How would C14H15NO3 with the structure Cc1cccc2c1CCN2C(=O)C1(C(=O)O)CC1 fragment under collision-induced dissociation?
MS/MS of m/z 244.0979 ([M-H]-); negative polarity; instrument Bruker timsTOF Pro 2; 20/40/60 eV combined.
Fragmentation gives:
  198.0900 0.18
  132.0822 1.00 C9H10N-
  130.0666 0.67 C9H8N-
  129.0576 0.07
CCS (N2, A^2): 223.1
